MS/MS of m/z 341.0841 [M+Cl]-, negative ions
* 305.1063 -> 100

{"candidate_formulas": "C14H18N4O2S (-1.1 ppm), C12H12F2N8 (-2.0 ppm), C11H16F2N4O4 (+2.4 ppm), C9H21F2N2O5P (-3.0 ppm), C10H21ClF2N2O4 (-3.6 ppm); 22 CHNOPSFCl formulas within 5 ppm", "formula": "C14H18N4O2S", "fragments": "305.1063 C14H17N4O2S-", "rdbe": "8", "smiles": "CSCCC(CO)NC(=O)c1cc(-c2ccccn2)n[nH]1", "instrument": "Orbitrap ID-X", "collision_energy": "NCE 15%"}
